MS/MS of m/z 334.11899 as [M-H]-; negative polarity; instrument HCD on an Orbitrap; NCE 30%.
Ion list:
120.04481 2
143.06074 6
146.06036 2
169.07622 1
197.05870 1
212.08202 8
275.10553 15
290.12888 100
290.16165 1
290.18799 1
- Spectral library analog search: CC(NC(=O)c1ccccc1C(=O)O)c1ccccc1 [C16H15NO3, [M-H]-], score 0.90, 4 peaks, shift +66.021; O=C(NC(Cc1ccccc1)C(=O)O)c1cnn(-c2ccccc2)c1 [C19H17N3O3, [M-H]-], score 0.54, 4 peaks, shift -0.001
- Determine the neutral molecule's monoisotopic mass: 335.1270
- Provide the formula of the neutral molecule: C19H17N3O3
- SMILES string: CC(NC(=O)c1ccccc1C(=O)O)c1ccc(-n2ccnc2)cc1
